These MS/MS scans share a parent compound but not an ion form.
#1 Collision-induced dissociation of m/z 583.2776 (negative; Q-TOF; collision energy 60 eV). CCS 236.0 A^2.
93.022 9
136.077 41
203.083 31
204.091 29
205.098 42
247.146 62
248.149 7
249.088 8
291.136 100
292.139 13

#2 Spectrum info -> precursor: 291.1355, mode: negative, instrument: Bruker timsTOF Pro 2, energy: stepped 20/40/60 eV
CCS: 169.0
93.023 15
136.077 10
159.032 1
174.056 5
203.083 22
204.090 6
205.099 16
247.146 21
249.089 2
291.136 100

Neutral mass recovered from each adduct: 292.1424 from 583.2776 as [2M-H]-, 292.1428 from 291.1355 as [M-H]-.
FORMULA	C15H20N2O4
FRAGMENTS	from the [2M-H]- precursor, 291.136 C15H19N2O4-; 247.146 C14H19N2O2-; 205.098 C11H13N2O2-; 203.083 C11H11N2O2-; 136.077 C8H10NO-
SMILES	O(c1cncc(C(=O)N2CCC(C(=O)O)CC2)c1)C(C)C
